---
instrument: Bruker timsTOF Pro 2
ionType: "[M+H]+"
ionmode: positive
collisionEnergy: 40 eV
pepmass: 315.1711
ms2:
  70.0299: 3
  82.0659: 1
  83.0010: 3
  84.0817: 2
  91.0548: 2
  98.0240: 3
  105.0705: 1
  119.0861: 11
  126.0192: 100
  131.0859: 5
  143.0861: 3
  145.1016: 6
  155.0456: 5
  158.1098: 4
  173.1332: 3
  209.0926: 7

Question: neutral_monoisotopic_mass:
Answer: 314.1630
Question: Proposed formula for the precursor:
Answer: C18H23N2O3+
Question: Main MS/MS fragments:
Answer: 209.0926 C10H13N2O3+; 126.0192 C5H4NO3+; 119.0861 C9H11+
Question: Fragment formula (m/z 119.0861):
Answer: C9H11+
Question: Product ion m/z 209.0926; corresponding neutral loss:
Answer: C8H10
Question: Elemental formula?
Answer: C18H22N2O3
Question: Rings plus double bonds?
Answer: 9
Question: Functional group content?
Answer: amide; methoxy; benzene ring; piperidine
Question: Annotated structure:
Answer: COc1cc(C(=O)N2CCC(c3cc(C)ccc3C)CC2)on1
Question: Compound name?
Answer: 4-(2,5-dimethylphenyl)-1-(3-methoxy-1,2-oxazole-5-carbonyl)piperidine
